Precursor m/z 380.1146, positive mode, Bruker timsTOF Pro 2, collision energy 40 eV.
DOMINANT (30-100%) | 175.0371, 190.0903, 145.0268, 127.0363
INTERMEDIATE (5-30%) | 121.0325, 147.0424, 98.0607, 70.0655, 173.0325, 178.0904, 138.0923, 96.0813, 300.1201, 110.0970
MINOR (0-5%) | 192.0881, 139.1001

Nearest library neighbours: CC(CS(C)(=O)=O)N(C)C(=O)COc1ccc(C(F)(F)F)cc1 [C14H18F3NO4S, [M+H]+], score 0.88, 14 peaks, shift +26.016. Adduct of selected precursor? [M+H]+. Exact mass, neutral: 379.1065. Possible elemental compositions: C14H23ClFN5S2 (+1.5 ppm), C16H20F3NO4S (+2.1 ppm), C16H21ClF3N3S (-6.2 ppm), C10H21Cl2F2N7O2 (-7.5 ppm), C11H19Cl2N9O2 (+9.1 ppm); 124 CHNOPSFCl formulas within 10 ppm. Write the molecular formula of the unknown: C16H20F3NO4S. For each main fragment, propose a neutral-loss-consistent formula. 190.0903 C8H16NO2S+, 175.0371 C8H6F3O+, 145.0268 C7H4F3+. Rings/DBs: 6. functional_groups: amide, sulfone, benzene ring, trifluoromethyl. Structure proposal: CC(CS(C)(=O)=O)N(C(=O)COc1ccc(C(F)(F)F)cc1)C1CC1.
